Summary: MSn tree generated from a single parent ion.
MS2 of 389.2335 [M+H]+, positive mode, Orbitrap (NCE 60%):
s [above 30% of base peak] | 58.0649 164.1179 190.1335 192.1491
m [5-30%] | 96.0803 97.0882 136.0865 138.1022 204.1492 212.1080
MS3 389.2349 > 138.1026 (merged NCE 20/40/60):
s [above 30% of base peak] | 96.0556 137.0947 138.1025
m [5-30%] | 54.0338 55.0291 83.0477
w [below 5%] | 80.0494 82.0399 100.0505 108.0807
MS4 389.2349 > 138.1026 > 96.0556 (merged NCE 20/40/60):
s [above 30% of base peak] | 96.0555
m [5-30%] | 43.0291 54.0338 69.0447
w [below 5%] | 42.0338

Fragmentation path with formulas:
C21H30FN4O2+ -(C14H18FNO2)-> C7H12N3+ -(C3H6)-> C4H6N3+
FORMULA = C21H29FN4O2
SMILES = c12nnc(C3CCCN(CC(O)COc4ccccc4F)C3)n1CCCCC2
